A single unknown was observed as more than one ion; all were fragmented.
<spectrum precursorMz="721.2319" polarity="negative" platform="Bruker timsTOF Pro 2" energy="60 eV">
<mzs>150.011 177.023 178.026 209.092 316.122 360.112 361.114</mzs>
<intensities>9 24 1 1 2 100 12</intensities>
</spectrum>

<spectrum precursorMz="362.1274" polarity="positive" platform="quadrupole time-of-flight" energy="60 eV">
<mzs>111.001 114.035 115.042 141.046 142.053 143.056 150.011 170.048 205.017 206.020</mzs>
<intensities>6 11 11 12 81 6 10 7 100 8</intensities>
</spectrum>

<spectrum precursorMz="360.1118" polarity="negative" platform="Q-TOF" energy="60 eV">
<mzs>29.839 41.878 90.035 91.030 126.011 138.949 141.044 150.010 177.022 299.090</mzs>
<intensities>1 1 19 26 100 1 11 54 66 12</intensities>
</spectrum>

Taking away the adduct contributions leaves 361.1196 from 721.2319 as [2M-H]-, 361.1201 from 362.1274 as [M+H]+, 361.1191 from 360.1118 as [M-H]-.
{"formula": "C18H20ClN3O3", "fragments": "from the [M+H]+ precursor, 205.017 C10H6ClN2O+, 142.053 C9H6N2+, 111.001 C6H4Cl+", "smiles": "O=C(O)CCC1CCCN(C(=O)c2ccn(-c3cccc(Cl)c3)n2)C1"}
